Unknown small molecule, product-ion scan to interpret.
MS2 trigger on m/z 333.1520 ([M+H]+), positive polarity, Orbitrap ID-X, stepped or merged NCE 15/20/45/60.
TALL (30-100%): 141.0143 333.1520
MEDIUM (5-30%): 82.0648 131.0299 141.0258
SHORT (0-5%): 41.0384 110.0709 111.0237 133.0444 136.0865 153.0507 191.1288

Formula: C17H18F2N4O. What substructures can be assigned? amide, benzene ring, piperidine, aryl fluoride. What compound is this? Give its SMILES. C1(c2nncn2C2CC2)CCN(C(=O)c2cc(F)cc(F)c2)CC1.
